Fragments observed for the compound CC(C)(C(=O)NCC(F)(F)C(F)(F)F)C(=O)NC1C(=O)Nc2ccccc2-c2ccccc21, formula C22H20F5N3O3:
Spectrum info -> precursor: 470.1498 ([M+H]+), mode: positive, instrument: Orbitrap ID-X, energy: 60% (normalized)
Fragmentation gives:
180.081 [100]
190.065 [19]
199.015 [3]
207.092 [6]
218.060 [6]
